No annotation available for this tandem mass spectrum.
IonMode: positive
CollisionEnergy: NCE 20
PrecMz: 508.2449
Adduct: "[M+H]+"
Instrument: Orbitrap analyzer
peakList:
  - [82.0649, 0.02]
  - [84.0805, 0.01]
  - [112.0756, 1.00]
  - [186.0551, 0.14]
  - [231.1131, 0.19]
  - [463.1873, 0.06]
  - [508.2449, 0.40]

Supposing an [M+H]+ ion, M works out to 508.2449 - 1.0073 = 507.2376 Da.
formula_candidates=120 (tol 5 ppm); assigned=C29H29N7O2; error=-1.3 ppm; rdbe=19
Subformula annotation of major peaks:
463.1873 C27H23N6O2+, loss of dimethylamine or ethylamine (C2H7N)
231.1131 C13H15N2O2+, loss of C16H15N5
186.0551 C11H8NO2+, loss of C18H22N6
112.0756 C6H10NO+, loss of C23H20N6O
Assign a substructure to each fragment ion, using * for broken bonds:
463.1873 *CC=CC(=O)Nc1cccc(C(=O)Nc2ccc(Nc3nccc(-c4cccnc4)n3)c(C)c2)c1
231.1131 *C(=O)c1cccc(NC(=O)C=CCN(C)C)c1
186.0551 *CC=CC(=O)Nc1cccc(C(*)=O)c1
112.0756 *C(=O)C=CCN(C)C
Classification: Anilides
The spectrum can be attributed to JNK-IN-8, C29H29N7O2, Cc1cc(NC(=O)c2cccc(NC(=O)C=CCN(C)C)c2)ccc1Nc1nccc(-c2cccnc2)n1.
